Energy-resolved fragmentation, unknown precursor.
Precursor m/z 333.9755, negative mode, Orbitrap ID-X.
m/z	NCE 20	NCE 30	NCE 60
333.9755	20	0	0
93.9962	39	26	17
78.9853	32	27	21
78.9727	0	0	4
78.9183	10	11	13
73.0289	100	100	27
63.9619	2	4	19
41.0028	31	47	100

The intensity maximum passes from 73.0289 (C3H5O2-) at low energy to 41.0028 (C2HO-) at high energy.
The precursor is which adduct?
[M-H]-
Molecular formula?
C11H14BrNO4S
2D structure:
COC(=O)CC(NS(C)(=O)=O)c1ccc(Br)cc1
